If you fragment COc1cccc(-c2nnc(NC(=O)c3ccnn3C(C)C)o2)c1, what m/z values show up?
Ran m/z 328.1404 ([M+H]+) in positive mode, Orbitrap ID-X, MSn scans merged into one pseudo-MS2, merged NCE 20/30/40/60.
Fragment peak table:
{[40.018, 11] [67.018, 5] [77.038, 2](C6H5+) [95.024, 100](C4H3N2O+) [113.034, 24] [137.071, 49](C7H9N2O+) [149.071, 3](C8H9N2O+) [192.077, 6](C9H10N3O2+) [218.057, 2](C10H8N3O3+) [243.088, 3] [286.095, 13] [328.142, 15](C16H18N5O3+)}
